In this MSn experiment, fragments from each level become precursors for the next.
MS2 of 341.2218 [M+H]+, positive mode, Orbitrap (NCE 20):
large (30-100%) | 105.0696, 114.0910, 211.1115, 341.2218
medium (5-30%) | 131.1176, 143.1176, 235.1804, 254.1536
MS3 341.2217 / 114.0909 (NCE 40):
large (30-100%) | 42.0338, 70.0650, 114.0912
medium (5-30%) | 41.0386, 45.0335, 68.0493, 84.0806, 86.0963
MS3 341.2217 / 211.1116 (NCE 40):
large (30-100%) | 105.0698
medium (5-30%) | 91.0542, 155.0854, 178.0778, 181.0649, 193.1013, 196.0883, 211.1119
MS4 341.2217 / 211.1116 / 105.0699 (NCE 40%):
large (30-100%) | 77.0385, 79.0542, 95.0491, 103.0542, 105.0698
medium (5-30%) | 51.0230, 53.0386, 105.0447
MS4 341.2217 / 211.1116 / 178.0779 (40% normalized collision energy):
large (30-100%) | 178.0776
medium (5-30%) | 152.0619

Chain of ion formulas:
C21H29N2O2+, minus C15H17NO gives C6H12NO+
C21H29N2O2+, minus C6H14N2O gives C15H15O+, minus C7H6O gives C8H9+
C21H29N2O2+, minus C6H14N2O gives C15H15O+, minus CH5O gives C14H10+
FORMULA	C21H28N2O2
SMILES	C1COCCN1CCNCc1ccccc1OCc1ccc(C)cc1
